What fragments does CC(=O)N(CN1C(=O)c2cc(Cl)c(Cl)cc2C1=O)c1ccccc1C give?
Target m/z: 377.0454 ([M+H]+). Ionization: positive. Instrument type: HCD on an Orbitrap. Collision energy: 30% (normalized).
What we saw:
(120.0807,999)
(162.0913,110)
(227.9613,724)
